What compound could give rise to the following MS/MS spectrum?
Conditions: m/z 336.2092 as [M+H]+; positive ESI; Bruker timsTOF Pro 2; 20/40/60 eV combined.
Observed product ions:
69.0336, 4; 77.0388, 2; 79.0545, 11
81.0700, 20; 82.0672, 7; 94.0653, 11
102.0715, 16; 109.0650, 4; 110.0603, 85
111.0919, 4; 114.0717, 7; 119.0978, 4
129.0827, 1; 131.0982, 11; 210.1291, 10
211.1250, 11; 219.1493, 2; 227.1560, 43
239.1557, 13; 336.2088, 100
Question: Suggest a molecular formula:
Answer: C18H26FN3O2
Question: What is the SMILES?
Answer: Cc1nc(CN2CC(F)CC2CNC(=O)C2CC2C2CC2)oc1C
